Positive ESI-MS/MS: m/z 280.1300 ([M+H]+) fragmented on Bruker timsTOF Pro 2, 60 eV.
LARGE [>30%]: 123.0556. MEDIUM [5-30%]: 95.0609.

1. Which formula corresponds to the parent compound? C13H17N3O4
2. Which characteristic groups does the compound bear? carboxylic acid, amide, pyrrolidine, pyrazole
3. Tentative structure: Cc1n[nH]c(C(=O)N2CC3COCC3(C(=O)O)C2)c1C
4. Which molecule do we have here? rac-(3aR,6aR)-5-(3,4-dimethyl-1H-pyrazole-5-carbonyl)-hexahydro-1H-furo[3,4-c]pyrrole-3a-carboxylic acid
